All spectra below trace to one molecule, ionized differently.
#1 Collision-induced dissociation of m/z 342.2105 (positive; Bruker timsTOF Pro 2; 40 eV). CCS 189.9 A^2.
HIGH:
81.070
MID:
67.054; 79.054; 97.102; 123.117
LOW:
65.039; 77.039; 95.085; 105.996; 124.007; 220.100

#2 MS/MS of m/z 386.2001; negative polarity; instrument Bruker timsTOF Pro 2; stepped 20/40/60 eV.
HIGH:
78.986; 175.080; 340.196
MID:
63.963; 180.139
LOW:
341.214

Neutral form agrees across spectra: 341.2032 from 342.2105 as [M+H]+, 341.2019 from 386.2001 as [M+HCOO]-.
- Based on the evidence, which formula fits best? C18H31NO3S
- Write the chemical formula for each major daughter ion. from the [M+HCOO]- precursor, 340.196 C18H30NO3S-; 180.139 C11H18NO-; 175.080 C8H15O2S-; 78.986 CH3O2S-; 63.963 O2S-
- Translate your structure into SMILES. CC(NC(=O)CS(=O)(=O)CC1CCCCC1)C1CC2CCC1C2
- Chemical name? N-(1-{bicyclo[2.2.1]heptan-2-yl}ethyl)-2-cyclohexylmethanesulfonylacetamide
